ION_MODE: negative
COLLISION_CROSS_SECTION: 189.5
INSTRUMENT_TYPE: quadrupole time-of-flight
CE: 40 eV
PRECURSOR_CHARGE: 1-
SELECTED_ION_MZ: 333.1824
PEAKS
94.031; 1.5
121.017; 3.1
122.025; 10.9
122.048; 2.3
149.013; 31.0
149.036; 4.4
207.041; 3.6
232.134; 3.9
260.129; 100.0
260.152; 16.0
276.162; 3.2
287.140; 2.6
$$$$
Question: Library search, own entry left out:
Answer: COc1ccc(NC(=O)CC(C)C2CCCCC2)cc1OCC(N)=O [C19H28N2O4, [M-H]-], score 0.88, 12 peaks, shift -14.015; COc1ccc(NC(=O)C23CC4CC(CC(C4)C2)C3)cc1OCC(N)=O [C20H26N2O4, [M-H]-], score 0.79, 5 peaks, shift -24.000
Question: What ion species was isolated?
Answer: [M-H]-
Question: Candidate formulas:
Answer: C18H26N2O4 (+1.3 ppm), C19H27FN2S (+5.3 ppm), C16H25F3N2O2 (+8.6 ppm), C21H28ClF (+9.9 ppm); 28 CHNOPSFCl formulas within 10 ppm
Question: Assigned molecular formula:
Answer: C18H26N2O4
Question: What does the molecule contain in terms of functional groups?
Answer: amide, methoxy, benzene ring
Question: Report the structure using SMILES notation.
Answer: c1(NC(=O)CC2CCCC(C)C2)ccc(OC)c(OCC(N)=O)c1
